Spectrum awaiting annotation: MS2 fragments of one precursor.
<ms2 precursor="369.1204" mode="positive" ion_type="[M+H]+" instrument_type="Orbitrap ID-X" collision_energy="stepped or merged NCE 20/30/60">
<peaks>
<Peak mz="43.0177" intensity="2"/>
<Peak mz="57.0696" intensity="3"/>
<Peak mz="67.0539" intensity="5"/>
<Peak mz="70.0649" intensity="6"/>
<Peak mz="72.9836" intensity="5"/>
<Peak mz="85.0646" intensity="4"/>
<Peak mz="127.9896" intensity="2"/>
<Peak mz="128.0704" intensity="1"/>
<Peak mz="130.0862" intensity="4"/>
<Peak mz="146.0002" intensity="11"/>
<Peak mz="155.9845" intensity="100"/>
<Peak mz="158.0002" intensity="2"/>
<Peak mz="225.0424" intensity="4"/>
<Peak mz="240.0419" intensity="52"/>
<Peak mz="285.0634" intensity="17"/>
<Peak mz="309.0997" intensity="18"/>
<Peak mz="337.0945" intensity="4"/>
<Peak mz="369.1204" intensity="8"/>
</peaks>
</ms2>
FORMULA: C17H21ClN2O5
SMILES: COC(=O)C1CCCN1C(=O)c1cnc(OC2CCOCC2)c(Cl)c1
